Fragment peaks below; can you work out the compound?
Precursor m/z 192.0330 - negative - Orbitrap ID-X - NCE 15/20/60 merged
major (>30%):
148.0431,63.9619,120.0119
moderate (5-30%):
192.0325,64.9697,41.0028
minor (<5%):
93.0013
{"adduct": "[M-H]-", "formula": "C6H11NO4S", "smiles": "CCS(=O)(=O)N1CC(C(=O)O)C1"}
